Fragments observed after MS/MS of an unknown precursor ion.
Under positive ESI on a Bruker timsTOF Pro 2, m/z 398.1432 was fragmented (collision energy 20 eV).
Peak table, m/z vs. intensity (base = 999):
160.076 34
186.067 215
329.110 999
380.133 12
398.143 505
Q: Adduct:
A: [M+H]+
Q: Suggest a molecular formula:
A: C20H17F2N5O2
Q: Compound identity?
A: N-[1-(2,6-difluorophenyl)-2-oxopyrrolidin-3-yl]-2-[(1H-1,2,4-triazol-1-yl)methyl]benzamide
Q: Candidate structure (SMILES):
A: O=C(NC1CCN(c2c(F)cccc2F)C1=O)c1ccccc1Cn1cncn1
